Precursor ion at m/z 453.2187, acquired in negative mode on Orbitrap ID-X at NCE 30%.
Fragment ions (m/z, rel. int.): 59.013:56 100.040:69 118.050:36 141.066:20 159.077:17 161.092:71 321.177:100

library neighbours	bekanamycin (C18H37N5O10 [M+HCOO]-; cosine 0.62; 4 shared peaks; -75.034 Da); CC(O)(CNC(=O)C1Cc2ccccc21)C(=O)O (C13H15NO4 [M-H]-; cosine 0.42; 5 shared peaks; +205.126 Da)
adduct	[M-H]-
formula	C17H34N4O10
precursor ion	C17H33N4O10-
fragments	321.177 C12H25N4O6-; 161.092 C6H13N2O3-; 118.050 C4H8NO3-; 100.040 C4H6NO2-; 59.013 C2H3O2-
diagnostic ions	59.013 = acetate or sugar cross-ring ion
smiles	NCC1OC(OC2C(N)CC(N)C(O)C2OC2OC(CO)C(O)C2O)C(N)C(O)C1O
name	ribostamycin
